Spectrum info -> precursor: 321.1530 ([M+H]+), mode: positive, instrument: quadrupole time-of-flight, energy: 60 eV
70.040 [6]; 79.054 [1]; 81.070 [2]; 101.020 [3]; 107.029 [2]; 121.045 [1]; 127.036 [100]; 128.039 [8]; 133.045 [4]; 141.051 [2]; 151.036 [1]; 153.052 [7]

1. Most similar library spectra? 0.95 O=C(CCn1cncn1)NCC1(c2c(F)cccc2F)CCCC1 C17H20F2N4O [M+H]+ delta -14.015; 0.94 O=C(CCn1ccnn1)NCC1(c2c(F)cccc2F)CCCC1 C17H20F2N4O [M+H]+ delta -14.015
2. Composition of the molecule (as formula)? C16H18F2N4O
3. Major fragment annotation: 153.052 C9H7F2+, 127.036 C7H5F2+, 70.040 C2H4N3+
4. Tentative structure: O=C(Cn1cncn1)NCC1(c2c(F)cccc2F)CCCC1
